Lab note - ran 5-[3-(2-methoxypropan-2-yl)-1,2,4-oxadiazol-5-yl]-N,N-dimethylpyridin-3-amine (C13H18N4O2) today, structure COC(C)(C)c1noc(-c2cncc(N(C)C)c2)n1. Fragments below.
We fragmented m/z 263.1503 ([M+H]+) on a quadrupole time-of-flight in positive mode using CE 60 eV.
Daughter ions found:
69.0090,0.26 73.0655,0.29 78.0343,0.23 79.0423,0.42 80.0500,0.38 93.0577,0.13 94.0655,0.41 105.0451,0.35 106.0530,0.32 107.0610,1.00 121.0767,0.79 122.0842,0.51 132.0560,0.42 147.0433,0.08 148.0872,0.12 175.0621,0.81
